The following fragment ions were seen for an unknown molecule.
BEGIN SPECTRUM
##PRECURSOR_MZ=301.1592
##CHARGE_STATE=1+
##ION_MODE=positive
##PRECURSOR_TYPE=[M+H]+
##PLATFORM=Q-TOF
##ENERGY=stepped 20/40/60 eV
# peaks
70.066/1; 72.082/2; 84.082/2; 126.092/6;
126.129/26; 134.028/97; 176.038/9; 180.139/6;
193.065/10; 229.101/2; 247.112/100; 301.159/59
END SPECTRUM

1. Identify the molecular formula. C14H24N2O3S
2. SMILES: C1CCC1N(C(=O)CCN1CCCS1(=O)=O)C1CCC1
3. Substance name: N,N-dicyclobutyl-3-(1,1-dioxo-1lambda6,2-thiazolidin-2-yl)propanamide
